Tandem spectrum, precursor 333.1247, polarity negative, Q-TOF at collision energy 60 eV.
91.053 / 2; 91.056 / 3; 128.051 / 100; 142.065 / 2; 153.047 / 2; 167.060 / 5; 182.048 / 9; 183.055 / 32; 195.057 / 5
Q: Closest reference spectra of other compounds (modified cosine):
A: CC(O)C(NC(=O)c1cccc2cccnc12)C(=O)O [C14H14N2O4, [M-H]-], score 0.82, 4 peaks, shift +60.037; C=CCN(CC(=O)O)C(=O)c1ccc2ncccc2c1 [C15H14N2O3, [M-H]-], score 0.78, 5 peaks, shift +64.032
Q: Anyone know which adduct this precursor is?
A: [M-H]-
Q: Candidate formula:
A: C20H18N2O3
Q: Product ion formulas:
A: 195.057 C12H7N2O-, 183.055 C11H7N2O-, 182.048 C11H6N2O-, 167.060 C11H7N2-, 128.051 C9H6N-
Q: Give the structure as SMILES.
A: O=C(O)CN(CCc1ccccc1)C(=O)c1cccc2cnccc12
